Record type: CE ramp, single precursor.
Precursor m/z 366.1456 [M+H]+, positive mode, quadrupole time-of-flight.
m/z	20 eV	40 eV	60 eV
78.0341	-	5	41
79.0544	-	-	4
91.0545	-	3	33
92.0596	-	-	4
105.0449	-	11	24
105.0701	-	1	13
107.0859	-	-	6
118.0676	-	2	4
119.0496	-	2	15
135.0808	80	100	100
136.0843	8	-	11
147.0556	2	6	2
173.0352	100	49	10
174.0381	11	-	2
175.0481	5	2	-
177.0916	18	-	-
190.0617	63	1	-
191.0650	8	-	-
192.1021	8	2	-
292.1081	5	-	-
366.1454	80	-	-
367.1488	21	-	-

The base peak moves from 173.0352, C9H5N2O2+, at the lowest energy to 135.0808, C9H11O+, at the highest.
1. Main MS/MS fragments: 190.0617 C9H8N3O2+; 177.0916 C11H13O2+; 173.0352 C9H5N2O2+; 135.0808 C9H11O+; 105.0701 C8H9+; 91.0545 C7H7+
2. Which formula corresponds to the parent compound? C20H19N3O4
3. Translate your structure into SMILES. c1cc(C)ccc1C(CC(=O)OC)NC(=O)c1cnc2ccccn2c1=O
